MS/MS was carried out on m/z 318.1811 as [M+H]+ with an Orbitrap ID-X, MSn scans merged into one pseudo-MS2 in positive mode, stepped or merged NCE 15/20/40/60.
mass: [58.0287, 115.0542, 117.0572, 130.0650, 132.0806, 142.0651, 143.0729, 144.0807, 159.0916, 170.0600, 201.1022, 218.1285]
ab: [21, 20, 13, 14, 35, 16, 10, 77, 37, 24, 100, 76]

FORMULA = C17H23N3O3
NAME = Tert-butyl N-[2-(1H-indol-3-yl)-1-(methylcarbamoyl)ethyl]carbamate
SMILES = CNC(=O)C(Cc1c[nH]c2ccccc12)NC(=O)OC(C)(C)C
